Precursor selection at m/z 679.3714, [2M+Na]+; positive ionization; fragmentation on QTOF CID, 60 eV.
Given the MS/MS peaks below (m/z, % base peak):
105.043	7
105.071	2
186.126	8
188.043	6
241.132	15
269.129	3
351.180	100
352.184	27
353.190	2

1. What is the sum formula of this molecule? C18H24N4O2
2. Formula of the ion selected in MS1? C36H48N8NaO4+
3. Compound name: 3-[(3-cyclopropyl-1,2,4-oxadiazol-5-yl)methyl]-1-[(4-methylphenyl)methyl]-1-propylurea
4. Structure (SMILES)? CCCN(Cc1ccc(C)cc1)C(=O)NCc1nc(C2CC2)no1
